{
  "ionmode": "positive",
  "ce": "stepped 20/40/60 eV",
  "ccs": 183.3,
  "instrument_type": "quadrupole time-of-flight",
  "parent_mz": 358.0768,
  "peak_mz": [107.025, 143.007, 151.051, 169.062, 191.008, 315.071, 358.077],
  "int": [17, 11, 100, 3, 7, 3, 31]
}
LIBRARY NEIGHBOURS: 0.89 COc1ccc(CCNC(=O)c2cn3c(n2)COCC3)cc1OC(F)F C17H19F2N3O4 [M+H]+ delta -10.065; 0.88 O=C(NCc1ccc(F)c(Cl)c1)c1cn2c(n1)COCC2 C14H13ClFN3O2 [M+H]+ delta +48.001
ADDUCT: [M+H]+
FORMULA: C15H14ClF2N3O3
FRAGMENTS: 191.008 C8H6ClF2O+
SMILES: O=C(NCc1cc(Cl)ccc1OC(F)F)c1cn2c(n1)COCC2
NAME: N-{[5-chloro-2-(difluoromethoxy)phenyl]methyl}-5H,6H,8H-imidazo[2,1-c][1,4]oxazine-2-carboxamide
